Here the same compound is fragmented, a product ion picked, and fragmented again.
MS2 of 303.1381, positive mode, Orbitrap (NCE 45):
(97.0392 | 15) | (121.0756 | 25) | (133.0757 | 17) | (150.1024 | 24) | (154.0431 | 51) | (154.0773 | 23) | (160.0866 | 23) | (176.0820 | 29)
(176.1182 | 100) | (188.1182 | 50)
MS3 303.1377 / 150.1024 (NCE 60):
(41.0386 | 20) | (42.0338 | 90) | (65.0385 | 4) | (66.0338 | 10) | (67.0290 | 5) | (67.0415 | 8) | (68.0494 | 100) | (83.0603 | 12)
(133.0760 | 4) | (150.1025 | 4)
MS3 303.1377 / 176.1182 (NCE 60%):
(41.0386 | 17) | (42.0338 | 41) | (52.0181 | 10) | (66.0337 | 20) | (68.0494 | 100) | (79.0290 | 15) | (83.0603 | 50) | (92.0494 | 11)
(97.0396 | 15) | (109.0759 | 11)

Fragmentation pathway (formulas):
C14H19N6S+, minus C6H7N3S gives C8H12N3+
C14H19N6S+, minus C4H5N3S gives C10H14N3+
ADDUCT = [M+H]+
FORMULA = C14H18N6S
SMILES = Cc1cc(NC2CN(c3nnc(C)s3)C2)nc(C2CC2)n1
